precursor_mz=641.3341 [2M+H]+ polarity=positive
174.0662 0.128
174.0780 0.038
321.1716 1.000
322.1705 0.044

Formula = C19H20N4O
Fragments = 321.1716 C19H21N4O+, 174.0662 C9H8N3O+
Smiles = CC1Cc2ccccc2CN1C(=O)NCc1ccn2ccnc2c1
Instrument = Bruker timsTOF Pro 2
Collision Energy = 40 eV
Ccs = 237.3
